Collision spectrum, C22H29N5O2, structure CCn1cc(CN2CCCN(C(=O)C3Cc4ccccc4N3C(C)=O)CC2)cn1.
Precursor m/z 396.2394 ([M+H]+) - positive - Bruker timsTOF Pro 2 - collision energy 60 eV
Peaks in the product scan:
109.0768 <100%> [C6H9N2+] / 81.0455 <75%> [C4H5N2+] / 118.0662 <10%> [C8H8N+]
Collision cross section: 195.5
